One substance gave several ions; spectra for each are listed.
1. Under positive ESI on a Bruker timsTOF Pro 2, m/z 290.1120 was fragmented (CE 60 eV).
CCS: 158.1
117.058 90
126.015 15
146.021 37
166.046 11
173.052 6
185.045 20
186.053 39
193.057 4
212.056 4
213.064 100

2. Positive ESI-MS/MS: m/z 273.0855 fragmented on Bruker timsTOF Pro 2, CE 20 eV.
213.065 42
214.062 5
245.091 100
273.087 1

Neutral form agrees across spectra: 289.1047 from 290.1120 as [M+H]+; 289.1048 from 273.0855 as [M+H-NH3]+.
1. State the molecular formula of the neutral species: C12H14F3N3O2
2. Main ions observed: from the [M+H-NH3]+ precursor, 245.091 C11H12F3N2O+
3. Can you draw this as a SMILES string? COC1CC(C(N)=O)N(c2cc(C(F)(F)F)ccn2)C1
